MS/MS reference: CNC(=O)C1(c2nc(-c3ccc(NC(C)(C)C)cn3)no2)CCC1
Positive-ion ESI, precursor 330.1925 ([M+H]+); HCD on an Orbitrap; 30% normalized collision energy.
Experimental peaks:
over 30%	191.1291 [C10H15N4+]
5 to 30%	109.0393, 112.0754 [C6H10NO+], 135.0662 [C6H7N4+], 140.0704
